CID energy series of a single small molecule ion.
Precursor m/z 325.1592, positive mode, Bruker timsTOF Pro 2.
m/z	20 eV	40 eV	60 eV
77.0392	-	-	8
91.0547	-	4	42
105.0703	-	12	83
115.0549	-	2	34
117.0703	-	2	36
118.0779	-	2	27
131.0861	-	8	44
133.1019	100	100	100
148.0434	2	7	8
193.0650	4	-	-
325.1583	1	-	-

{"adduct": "[M+H]+", "fragments": "133.1019 C10H13+, 131.0861 C10H11+, 118.0779 C9H10+, 117.0703 C9H9+, 115.0549 C9H7+, 105.0703 C8H9+, 91.0547 C7H7+", "formula": "C16H24N2O3S", "smiles": "Cc1ccc(C(C)NC(=O)CN2CCS(=O)(=O)CC2)cc1C"}
